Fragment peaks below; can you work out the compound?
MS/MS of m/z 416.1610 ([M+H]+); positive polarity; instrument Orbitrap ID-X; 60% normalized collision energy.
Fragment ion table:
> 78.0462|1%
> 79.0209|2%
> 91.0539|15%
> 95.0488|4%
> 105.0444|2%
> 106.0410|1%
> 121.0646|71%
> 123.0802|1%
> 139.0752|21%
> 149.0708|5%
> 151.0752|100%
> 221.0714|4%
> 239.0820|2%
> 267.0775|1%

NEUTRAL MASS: 415.1532
FRAGMENTS: 151.0752 C9H11O2+; 139.0752 C8H11O2+; 121.0646 C8H9O+
FORMULA: C24H21N3O4
SMILES: c12ccccc1n(-c1ccccc1)nc(C(=O)NCc1ccc(OC)cc1OC)c2=O
